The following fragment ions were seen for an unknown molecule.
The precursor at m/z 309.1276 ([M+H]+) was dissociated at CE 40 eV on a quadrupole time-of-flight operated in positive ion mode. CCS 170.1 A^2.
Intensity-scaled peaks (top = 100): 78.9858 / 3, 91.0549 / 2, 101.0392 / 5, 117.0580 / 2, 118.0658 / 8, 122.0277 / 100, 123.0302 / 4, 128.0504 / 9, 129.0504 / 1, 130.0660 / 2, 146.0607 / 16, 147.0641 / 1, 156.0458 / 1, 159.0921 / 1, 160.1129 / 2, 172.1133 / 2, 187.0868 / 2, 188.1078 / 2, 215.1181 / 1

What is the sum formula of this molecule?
C15H20N2O3S
Report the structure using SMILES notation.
C(C)(C)N(C(=O)CN(C)S(C)(=O)=O)c1cccc(C#C)c1
